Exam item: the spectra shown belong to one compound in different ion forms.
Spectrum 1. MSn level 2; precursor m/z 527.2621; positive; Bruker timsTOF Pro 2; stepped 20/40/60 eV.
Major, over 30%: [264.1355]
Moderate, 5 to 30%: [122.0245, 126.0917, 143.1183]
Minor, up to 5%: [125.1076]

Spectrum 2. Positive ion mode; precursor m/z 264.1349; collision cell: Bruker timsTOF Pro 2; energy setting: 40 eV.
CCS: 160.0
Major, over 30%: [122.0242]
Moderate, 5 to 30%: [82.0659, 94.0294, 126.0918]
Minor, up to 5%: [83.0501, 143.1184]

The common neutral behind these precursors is 263.1274 from 527.2621 as [2M+H]+; 263.1276 from 264.1349 as [M+H]+.
{"formula": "C13H17N3O3", "fragments": "from the [M+H]+ precursor, 143.1184 C7H15N2O+; 126.0918 C7H12NO+; 122.0242 C6H4NO2+; 94.0294 C5H4NO+; 82.0659 C5H8N+", "name": "2-[1-(6-hydroxypyridine-3-carbonyl)piperidin-4-yl]acetamide", "smiles": "NC(=O)CC1CCN(C(=O)c2ccc(O)nc2)CC1"}
